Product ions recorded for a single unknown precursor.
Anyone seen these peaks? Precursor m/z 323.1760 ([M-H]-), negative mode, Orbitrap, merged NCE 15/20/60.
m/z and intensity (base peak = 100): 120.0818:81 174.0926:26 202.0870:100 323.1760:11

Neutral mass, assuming [M-H]-: 323.1760 + 1.0073 = 324.1833 Da.
Candidates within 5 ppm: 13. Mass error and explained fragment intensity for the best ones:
C10H22F2N8O2 -0.3 ppm, 100%
C15H25ClN6 +1.1 ppm, 100%
C20H24N2O2 -1.5 ppm, 100%
C11H26FN6O2P -1.9 ppm, 100%
C13H24N8S -3.7 ppm, 88%
Product-ion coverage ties C20H24N2O2 with C15H25ClN6; formula assigned as C20H24N2O2 (-1.5 ppm, RDBE 10).
Observed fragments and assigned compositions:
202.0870 C12H12NO2-, loss of C8H11N
174.0926 C11H12NO-, loss of C9H11NO
120.0818 C8H10N-, loss of C12H13NO2
Hit: N,N'-bis(3,5-dimethylphenyl)butanediamide, C20H24N2O2, Cc1cc(C)cc(NC(=O)CCC(=O)Nc2cc(C)cc(C)c2)c1
A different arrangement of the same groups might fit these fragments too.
